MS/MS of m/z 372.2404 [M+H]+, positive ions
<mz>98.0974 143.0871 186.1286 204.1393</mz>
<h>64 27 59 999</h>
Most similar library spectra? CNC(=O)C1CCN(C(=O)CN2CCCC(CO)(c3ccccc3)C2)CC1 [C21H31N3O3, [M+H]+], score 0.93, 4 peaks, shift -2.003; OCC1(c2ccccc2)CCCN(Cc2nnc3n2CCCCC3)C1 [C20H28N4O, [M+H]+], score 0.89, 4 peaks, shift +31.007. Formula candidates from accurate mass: C20H29N5O2 (+2.7 ppm), C12H34ClN9S (-4.1 ppm), C15H35FN3O4P (-4.8 ppm), C15H29F4N5O (+6.2 ppm), C17H35F2NO3S (+6.9 ppm); 30 CHNOPSFCl formulas within 10 ppm. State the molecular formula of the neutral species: C20H29N5O2. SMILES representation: OCC1(c2ccccc2)CCCN(Cc2nnnn2CC2CCOCC2)C1. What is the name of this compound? [1-({1-[(oxan-4-yl)methyl]-1H-1,2,3,4-tetrazol-5-yl}methyl)-3-phenylpiperidin-3-yl]methanol. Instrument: Bruker timsTOF Pro 2. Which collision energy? 40 eV. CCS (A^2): 195.4.
